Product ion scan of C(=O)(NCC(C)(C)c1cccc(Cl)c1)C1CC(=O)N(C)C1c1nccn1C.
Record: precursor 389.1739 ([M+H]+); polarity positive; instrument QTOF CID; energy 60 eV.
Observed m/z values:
ion at 83.0610, 52
ion at 98.0606, 57
ion at 119.0606, 28
ion at 121.0764, 100
ion at 124.0397, 14
ion at 124.0872, 15
ion at 125.0157, 80
ion at 149.0713, 22
CCS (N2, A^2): 188.8
